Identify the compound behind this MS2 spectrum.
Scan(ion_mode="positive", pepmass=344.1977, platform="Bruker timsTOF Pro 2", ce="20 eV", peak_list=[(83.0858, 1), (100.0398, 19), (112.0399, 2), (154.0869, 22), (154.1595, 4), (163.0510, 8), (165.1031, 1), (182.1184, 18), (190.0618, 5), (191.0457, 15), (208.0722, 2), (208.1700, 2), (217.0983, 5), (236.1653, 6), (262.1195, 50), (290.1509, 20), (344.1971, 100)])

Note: [M+H]+ assumed; M = 344.1977 - 1.0073 = 343.1904 Da.
Tolerance 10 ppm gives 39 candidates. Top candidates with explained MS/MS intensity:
C12H25N9OS +0.4 ppm, 78%
C19H25N3O3 +2.4 ppm, 100%
C9H23F2N9O3 +3.6 ppm, 64%
C15H29F3NO2P +4.7 ppm, 62%
Most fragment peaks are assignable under C19H25N3O3, so it is kept (+2.4 ppm, RDBE 9).
Observed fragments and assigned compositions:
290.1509 C15H20N3O3+, loss of C4H6
262.1195 C13H16N3O3+, loss of C6H10
217.0983 C12H13N2O2+, loss of C7H13NO
191.0457 C9H7N2O3+, loss of C10H19N
190.0618 C9H8N3O2+, loss of C10H18O
163.0510 C8H7N2O2+, loss of C11H19NO
154.1595 C10H20N+, loss of C9H6N2O3
This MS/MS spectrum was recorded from c1(-c2ccoc2)noc(CCC(=O)N(CC2CC2)C2CCCCC2)n1, which has the formula C19H25N3O3.
